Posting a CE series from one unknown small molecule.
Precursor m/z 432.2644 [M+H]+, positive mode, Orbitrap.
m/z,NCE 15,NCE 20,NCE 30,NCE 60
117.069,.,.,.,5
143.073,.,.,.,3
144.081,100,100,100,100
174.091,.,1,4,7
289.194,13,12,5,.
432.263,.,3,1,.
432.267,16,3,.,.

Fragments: 144.081 C10H10N+
Formula: C27H33N3O2
Smiles: CC(C)CCNC(=O)C1(C)CCc2ccccc2C(=O)N1CCc1c[nH]c2ccccc12
